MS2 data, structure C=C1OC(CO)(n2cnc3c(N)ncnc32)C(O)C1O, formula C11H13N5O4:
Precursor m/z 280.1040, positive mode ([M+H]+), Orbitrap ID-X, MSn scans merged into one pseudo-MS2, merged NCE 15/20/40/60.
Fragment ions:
W (≤ 5 %): m/z 137.0457	280.1040	55.0291
M (5–30 %): m/z 119.0351	92.0243	67.0290	65.0133	94.0399
S (> 30 %): m/z 136.0615
